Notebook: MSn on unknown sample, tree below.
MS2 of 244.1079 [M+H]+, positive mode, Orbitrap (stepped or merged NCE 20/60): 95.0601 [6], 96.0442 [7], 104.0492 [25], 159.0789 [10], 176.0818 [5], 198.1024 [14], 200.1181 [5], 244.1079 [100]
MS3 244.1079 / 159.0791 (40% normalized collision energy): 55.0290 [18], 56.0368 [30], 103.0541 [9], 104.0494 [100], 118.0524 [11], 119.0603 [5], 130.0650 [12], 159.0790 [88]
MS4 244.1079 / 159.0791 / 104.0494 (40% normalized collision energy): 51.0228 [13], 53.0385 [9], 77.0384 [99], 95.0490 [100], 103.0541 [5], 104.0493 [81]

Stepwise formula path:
C13H14N3O2+, minus C4H5O2 gives C9H9N3+
Formula	C13H13N3O2
Smiles	C1C(C(=O)O)CCc2nnc(-c3ccccc3)n21
